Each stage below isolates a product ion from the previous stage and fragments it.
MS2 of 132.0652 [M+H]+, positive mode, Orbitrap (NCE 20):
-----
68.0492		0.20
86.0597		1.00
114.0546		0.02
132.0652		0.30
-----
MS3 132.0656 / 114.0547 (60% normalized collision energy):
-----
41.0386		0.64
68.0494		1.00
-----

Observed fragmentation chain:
C5H10NO3+, minus H2O gives C5H8NO2+
Q: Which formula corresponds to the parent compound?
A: C5H9NO3
Q: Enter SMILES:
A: O=C(O)C1CC(O)CN1
Q: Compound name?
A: L-Hydroxyproline
Q: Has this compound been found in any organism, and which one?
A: Vicia faba, Caenorhabditis elegans, Homo sapiens
